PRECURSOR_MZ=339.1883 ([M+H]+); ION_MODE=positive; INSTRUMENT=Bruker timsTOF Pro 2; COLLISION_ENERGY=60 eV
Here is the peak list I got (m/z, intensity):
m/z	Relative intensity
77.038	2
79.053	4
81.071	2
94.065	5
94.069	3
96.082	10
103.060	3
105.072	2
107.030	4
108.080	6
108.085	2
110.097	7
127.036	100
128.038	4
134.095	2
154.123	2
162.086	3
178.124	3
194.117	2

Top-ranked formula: C18H24F2N2O2. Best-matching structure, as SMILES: CN1CCC(C2OCCC2C(=O)NCc2cc(F)ccc2F)CC1.
